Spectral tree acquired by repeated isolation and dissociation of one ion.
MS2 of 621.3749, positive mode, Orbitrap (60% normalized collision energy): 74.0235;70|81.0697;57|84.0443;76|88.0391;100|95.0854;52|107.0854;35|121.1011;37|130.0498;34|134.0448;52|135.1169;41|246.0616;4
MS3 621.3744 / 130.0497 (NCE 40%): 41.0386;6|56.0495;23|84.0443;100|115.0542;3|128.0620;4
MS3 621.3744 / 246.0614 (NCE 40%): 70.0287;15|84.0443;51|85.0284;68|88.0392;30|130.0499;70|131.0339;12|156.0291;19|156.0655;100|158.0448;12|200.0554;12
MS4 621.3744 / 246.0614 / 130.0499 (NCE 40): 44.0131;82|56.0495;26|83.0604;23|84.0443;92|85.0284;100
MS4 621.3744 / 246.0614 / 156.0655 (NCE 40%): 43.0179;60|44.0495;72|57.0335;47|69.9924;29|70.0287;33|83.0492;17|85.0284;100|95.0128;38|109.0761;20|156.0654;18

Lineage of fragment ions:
C33H53N2O9+, minus C28H45NO6 gives C5H8NO3+
C33H53N2O9+, minus C24H41NO2 gives C9H12NO7+, minus C4H4O4 gives C5H8NO3+
C33H53N2O9+, minus C24H41NO2 gives C9H12NO7+, minus C2H2O4 gives C7H10NO3+
Q: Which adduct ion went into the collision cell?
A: [M+H]+
Q: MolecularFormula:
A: C33H52N2O9
Q: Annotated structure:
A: CC(CCC(=O)O)C1CCC2C3CCC4CC(OC(=O)C(CC(=O)O)NC(=O)CCC(N)C(=O)O)CCC4(C)C3CCC12C
Q: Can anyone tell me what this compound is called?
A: GSTO-IN-2
